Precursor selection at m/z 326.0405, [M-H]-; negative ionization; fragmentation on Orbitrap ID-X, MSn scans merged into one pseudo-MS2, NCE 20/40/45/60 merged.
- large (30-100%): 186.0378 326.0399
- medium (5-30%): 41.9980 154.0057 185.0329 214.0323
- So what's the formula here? C18H14ClNOS
- Label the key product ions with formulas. 214.0323 C12H8NOS-; 186.0378 C11H8NS-; 154.0057 C7H5ClNO-; 41.9980 CNO-
- SMILES: O=C(NCc1ccccc1-c1ccsc1)c1cccc(Cl)c1
